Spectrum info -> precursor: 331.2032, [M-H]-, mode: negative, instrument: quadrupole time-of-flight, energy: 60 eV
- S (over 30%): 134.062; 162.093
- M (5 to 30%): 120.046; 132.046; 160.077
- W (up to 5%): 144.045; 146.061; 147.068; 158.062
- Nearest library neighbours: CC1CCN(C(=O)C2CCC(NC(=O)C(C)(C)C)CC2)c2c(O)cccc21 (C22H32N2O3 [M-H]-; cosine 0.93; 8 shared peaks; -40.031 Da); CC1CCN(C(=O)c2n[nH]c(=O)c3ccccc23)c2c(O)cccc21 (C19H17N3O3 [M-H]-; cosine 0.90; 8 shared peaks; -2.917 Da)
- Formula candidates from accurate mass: C19H28N2O3 (+1.5 ppm), C16H29FN2O4 (-2.0 ppm), C9H26F2N8O3 (+2.7 ppm), C18H33ClO3 (-4.1 ppm); 18 CHNOPSFCl formulas within 10 ppm
- Assigned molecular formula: C19H28N2O3
- Which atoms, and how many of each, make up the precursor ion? C19H27N2O3-
- Contained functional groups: amide, phenol, tertiary amine, benzene ring, morpholine
- Which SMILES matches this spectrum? CC1CCN(C(=O)CCCCN2CCOCC2)c2c(O)cccc21
